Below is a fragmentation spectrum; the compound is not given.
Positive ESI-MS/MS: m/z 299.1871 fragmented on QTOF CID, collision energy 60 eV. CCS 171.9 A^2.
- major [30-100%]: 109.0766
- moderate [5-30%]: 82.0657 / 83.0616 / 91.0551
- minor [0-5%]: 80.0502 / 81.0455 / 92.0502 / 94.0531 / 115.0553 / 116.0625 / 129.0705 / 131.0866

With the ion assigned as [M+H]+, the free molecule has mass 299.1871 - 1.0073 = 298.1798.
10 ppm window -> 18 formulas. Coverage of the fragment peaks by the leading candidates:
C17H22N4O +1.6 ppm, 100%
C14H23FN4O2 -2.3 ppm, 98%
C10H19FN10 +6.7 ppm, 100%
On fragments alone C17H22N4O and C10H19FN10 are a draw. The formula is C17H22N4O (+1.6 ppm, RDBE 9).
Peak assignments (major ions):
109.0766 C6H9N2+, loss of C11H14N2O
91.0551 C7H7+, loss of C10H16N4O; benzyl/tropylium
83.0616 C4H7N2+, loss of C13H16N2O
82.0657 C5H8N+, loss of C12H15N3O
Substructures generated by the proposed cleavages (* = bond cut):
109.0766 *C(C)c1ccn(C)n1
91.0551 *C(*)c1ccccc1
83.0616 *c1ccn(C)n1
Matched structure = rac-1-[1-(1-methyl-1H-pyrazol-3-yl)ethyl]-3-{[(1R,2R)-2-phenylcyclopropyl]methyl}urea, C17H22N4O, Cn1ccc(C(C)NC(=O)NCC2CC2c2ccccc2)n1
